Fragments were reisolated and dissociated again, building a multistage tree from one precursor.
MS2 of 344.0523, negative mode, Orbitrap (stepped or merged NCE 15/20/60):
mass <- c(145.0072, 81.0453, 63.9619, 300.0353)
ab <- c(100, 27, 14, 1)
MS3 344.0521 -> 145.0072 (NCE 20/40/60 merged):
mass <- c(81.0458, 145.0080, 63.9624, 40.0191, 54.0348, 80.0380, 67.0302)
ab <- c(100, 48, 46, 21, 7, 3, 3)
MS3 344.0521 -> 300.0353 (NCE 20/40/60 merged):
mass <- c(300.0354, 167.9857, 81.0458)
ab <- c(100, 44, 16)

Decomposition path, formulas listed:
C13H12F2N3O4S- -(C9H7F2NO2)-> C4H5N2O2S-
adduct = [M-H]-
formula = C13H13F2N3O4S
smiles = c1c(S(=O)(=O)N(C)C(C(=O)O)c2c(F)cccc2F)ncn1C
